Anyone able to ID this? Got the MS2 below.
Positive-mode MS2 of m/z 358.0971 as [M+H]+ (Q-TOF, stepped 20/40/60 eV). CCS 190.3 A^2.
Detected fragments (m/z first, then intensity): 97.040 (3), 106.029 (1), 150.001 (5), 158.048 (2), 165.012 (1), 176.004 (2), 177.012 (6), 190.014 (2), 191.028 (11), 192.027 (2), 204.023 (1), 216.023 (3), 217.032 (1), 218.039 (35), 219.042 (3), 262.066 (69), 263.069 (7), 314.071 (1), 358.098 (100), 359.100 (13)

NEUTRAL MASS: 357.0896
PRECURSOR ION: C16H16N5O3S+
FRAGMENTS: 262.066 C12H12N3O2S+, 218.039 C10H8N3OS+, 216.023 C10H6N3OS+, 191.028 C9H7N2OS+, 177.012 C8H5N2OS+
FORMULA: C16H15N5O3S
SMILES: O=C(Nc1ccc2nc(N3CCOCC3)sc2c1)c1ccc(=O)[nH]n1
NAME: N-[2-(morpholin-4-yl)-1,3-benzothiazol-6-yl]-6-oxo-1,6-dihydropyridazine-3-carboxamide
